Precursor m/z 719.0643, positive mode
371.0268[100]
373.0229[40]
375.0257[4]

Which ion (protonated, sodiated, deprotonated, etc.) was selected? [2M+Na]+. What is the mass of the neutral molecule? 348.0369. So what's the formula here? C13H17ClN2O3S2. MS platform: Bruker timsTOF Pro 2. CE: 20/40/60 eV combined. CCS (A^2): 257.9.
